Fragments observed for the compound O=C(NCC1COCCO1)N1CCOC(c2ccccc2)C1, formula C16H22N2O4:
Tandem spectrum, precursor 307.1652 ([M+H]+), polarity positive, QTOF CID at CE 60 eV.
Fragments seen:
+++ (>30%): 91.0545 [C7H7+] / 103.0545 [C8H7+] / 128.0498 [C9H6N+] / 77.0387 [C6H5+] / 118.0650 [C8H8N+] / 119.0726 [C8H9N+]
++ (5-30%): 128.0620 [C10H8+] / 130.0654 [C9H8N+] / 70.0286 [C3H4NO+] / 120.0809 [C8H10N+] / 144.0812 [C10H10N+] / 117.0575 [C8H7N+] / 117.0700 [C9H9+] / 105.0709 [C8H9+] / 72.0443 [C3H6NO+] / 115.0542 [C9H7+] / 129.0690 [C10H9+] / 131.0719 / 143.0732 [C10H9N+] / 79.0538 [C6H7+]
